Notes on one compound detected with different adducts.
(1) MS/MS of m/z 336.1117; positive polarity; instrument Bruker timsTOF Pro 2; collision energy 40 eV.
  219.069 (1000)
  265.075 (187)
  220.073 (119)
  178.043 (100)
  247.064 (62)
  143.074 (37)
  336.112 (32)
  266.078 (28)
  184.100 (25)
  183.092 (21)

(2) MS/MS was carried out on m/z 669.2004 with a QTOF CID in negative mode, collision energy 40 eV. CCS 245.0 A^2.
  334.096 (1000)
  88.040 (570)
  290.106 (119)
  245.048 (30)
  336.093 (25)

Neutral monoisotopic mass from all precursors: 335.1044 from 336.1117 as [M+H]+, 335.1038 from 669.2004 as [2M-H]-.
Formula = C16H18ClN3O3
Fragments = from the [M+H]+ precursor, 247.064 C13H12ClN2O+; 219.069 C12H12ClN2+
Smiles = Cc1nn(-c2ccc(Cl)cc2)c(C)c1CC(=O)N(C)CC(=O)O
